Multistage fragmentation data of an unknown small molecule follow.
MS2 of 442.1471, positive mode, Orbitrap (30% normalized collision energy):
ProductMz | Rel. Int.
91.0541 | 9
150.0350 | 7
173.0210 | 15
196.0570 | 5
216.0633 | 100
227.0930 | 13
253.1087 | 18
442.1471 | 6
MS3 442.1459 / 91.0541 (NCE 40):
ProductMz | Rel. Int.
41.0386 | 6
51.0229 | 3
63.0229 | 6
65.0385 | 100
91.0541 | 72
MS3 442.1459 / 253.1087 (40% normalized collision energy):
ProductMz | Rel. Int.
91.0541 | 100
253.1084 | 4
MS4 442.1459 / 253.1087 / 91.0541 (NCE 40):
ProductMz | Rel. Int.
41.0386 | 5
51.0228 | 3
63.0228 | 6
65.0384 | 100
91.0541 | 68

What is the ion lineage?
C22H19F3N5O2+, minus C15H12F3N5O2 gives C7H7+
C22H19F3N5O2+, minus C8H6F3NO gives C14H13N4O+, minus C7H6N4O gives C7H7+
Q: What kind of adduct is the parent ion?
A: [M+H]+
Q: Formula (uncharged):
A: C22H18F3N5O2
Q: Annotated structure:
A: O=C(NCCn1ncc2c(=O)n(Cc3ccccc3)cnc21)c1ccccc1C(F)(F)F
